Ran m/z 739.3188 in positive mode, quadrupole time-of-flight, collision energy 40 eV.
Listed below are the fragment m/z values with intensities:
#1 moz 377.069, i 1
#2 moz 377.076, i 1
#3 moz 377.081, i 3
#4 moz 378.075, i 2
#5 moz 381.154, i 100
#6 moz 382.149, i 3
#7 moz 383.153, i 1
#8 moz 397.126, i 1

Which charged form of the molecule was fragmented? [2M+Na]+. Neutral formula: C18H22N4O4. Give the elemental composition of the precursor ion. C36H44N8NaO8+. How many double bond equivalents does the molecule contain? 10.
